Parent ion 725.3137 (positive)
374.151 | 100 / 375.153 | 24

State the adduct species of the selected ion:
[2M+Na]+
Monoisotopic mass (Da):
351.1617
Write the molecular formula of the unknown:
C17H25N3O3S
MS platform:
Bruker timsTOF Pro 2
Collision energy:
20 eV
Collision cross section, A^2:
259.9
